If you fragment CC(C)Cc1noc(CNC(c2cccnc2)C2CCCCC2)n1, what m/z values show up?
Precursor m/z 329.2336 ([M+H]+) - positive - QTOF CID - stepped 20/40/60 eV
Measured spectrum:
#,m/z,Intensity,Annotation
1,81.0701,3,C6H9+
2,92.0497,14,C6H6N+
3,93.0573,10,C6H7N+
4,94.0650,6,C6H8N+
5,106.0655,15,C7H8N+
6,117.0578,2,C8H7N+
7,118.0655,6,C8H8N+
8,130.0658,3,C9H8N+
9,132.0813,4,C9H10N+
10,146.0967,3,C10H12N+
11,174.1286,100,C12H16N+
12,329.2344,6,C19H29N4O+
CCS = 186.2
